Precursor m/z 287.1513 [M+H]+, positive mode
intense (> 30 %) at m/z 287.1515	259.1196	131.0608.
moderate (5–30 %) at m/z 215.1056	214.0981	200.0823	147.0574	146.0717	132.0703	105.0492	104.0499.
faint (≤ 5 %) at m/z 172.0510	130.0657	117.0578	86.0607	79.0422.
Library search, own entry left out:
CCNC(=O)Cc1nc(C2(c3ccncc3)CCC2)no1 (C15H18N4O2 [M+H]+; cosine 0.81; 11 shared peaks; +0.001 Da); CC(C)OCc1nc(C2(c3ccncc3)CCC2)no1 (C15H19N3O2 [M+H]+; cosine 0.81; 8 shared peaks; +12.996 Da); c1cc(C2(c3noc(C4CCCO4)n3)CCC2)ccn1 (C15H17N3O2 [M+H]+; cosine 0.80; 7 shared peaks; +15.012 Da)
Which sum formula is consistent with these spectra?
C15H18N4O2
What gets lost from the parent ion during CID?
C2H4 (ethylene) to 259.1196
Enter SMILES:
CC(C)(C(N)=O)c1nc(C2(c3ccncc3)CCC2)no1
Which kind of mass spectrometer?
Bruker timsTOF Pro 2
Energy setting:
stepped 20/40/60 eV
